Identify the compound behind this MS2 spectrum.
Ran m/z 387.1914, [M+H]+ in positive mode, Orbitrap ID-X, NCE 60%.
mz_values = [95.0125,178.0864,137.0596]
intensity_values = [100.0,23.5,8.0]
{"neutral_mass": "386.1842", "precursor_ion": "C21H27N2O5+", "fragments": "178.0864 C10H12NO2+; 137.0596 C8H9O2+; 95.0125 C5H3O2+", "formula": "C21H26N2O5", "rdbe": "10", "groups": "amide, methoxy, benzene ring, piperidine, furan", "smiles": "CCOc1ccc(CNC(=O)C2CCCCN2C(=O)c2ccco2)cc1OC", "name": "N-[(4-ethoxy-3-methoxyphenyl)methyl]-1-(furan-2-carbonyl)piperidine-2-carboxamide"}
